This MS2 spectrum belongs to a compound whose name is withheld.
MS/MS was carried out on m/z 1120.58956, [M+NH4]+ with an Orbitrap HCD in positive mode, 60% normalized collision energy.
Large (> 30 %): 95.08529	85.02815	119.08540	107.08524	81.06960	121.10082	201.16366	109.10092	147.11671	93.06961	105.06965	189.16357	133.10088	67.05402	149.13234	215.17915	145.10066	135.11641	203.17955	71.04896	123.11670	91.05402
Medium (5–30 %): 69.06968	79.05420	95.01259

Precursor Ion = C54H90NO23+
Fragments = 85.02815 C4H5O2+; 81.06960 C6H9+; 67.05402 C5H7+
Diagnostic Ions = 69.06968 = prenyl cation
Formula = C54H86O23
Groups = carboxylic acid; ester; alcohol; glycoside
Smiles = CC1OC(OC2C(C(=O)O)OC(OC3CCC4(C)C(CCC5(C)C4CC=C4C6CC(C)(C)CCC6(C(=O)OC6OC(CO)C(O)C(O)C6O)CCC45C)C3(C)C)C(OC3OC(CO)C(O)C(O)C3O)C2O)C(O)C(O)C1O
Reported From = Schefflera arboricola
